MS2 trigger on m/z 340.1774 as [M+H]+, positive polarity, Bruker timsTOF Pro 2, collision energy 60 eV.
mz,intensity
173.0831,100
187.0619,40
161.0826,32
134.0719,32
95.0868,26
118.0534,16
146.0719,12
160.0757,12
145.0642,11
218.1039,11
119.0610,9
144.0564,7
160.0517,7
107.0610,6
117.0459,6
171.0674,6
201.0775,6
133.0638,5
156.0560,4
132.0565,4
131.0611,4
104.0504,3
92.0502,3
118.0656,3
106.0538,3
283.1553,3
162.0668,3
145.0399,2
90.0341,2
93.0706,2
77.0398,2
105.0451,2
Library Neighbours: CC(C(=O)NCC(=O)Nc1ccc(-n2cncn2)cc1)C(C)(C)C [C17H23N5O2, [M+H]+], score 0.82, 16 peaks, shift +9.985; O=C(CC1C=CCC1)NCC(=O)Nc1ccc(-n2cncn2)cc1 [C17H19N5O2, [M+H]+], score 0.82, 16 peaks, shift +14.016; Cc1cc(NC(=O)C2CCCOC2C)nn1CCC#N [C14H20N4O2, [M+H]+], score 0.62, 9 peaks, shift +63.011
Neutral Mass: 339.1695
Candidate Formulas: C18H21N5O2 (+1.8 ppm), C15H25ClF3N3 (+3.6 ppm), C11H26FN7S2 (+7.7 ppm), C11H26N5O5P (+8.8 ppm), C16H31Cl2NO2 (-9.0 ppm); 33 CHNOPSFCl formulas within 10 ppm
Formula: C18H21N5O2
Precursor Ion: C18H22N5O2+
Fragments: 187.0619 C9H7N4O+; 173.0831 C9H9N4+; 161.0826 C8H9N4+; 118.0534 C7H6N2+; 95.0868 C7H11+
Rdbe: 11
Groups: amide, benzene ring
Name: 2-({bicyclo[2.2.1]heptan-2-yl}formamido)-N-[4-(1H-1,2,4-triazol-1-yl)phenyl]acetamide
Smiles: O=C(CNC(=O)C1CC2CCC1C2)Nc1ccc(-n2cncn2)cc1
